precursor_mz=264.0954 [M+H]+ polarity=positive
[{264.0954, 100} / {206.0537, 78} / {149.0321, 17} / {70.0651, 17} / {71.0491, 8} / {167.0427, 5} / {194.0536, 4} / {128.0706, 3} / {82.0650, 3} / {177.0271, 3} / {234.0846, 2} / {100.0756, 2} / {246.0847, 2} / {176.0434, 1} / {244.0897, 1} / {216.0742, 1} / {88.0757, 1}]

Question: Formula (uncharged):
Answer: C10H12F3N3O2
Question: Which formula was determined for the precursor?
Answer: C10H13F3N3O2+
Question: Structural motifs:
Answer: amide, alcohol, pyrazole, trifluoromethyl
Question: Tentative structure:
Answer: O=C(Cn1ccc(C(F)(F)F)n1)N1CC(CO)C1
Question: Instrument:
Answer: Orbitrap ID-X
Question: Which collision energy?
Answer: NCE 20
